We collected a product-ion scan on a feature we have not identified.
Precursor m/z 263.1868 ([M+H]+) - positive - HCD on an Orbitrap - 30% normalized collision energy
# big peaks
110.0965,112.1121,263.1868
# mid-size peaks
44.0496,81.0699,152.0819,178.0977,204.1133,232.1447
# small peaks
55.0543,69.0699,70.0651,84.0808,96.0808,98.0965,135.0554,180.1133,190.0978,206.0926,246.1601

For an [M+H]+ ion, the uncharged species has mass 263.1868 - 1.0073 = 262.1795 Da.
A 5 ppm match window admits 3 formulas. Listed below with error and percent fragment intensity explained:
C14H22N4O +0.6 ppm, 99%
C14H30S2 +2.4 ppm, 3%
C11H23FN4O2 -3.7 ppm, 76%
C14H22N4O is favoured by the fragmentation data (+0.6 ppm; RDBE 6).
Fragment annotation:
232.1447 C13H18N3O+, loss of methylamine (CH5N)
152.0819 C7H10N3O+, loss of C7H13N
112.1121 C7H14N+, loss of C7H9N3O
110.0965 C7H12N+, loss of C7H11N3O
44.0496 C2H6N+, loss of C12H17N3O
Fragmentation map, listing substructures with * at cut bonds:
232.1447 *c1cc(C(=O)NC2CCN(C)C(C)C2)ccn1
152.0819 *NC(=O)c1ccnc(CN)c1
112.1121 *C1CCN(C)C(C)C1
110.0965 *C1CCN(C)C(C)C1
We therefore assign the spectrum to CC1CC(NC(=O)c2ccnc(CN)c2)CCN1C, a compound of formula C14H22N4O.
